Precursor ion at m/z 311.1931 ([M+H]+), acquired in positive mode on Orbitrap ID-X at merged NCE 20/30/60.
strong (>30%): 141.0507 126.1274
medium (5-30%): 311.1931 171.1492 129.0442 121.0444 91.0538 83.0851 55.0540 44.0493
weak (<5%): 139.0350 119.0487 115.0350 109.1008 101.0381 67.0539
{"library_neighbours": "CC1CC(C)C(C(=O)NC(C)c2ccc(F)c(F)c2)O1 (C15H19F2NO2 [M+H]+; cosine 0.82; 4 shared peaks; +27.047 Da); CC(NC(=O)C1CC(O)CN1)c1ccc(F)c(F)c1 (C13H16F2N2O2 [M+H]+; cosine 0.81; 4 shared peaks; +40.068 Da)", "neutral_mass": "310.1857", "formula": "C17H24F2N2O", "smiles": "CC(NC(=O)C(N)CC1CCCCC1)c1ccc(F)c(F)c1"}
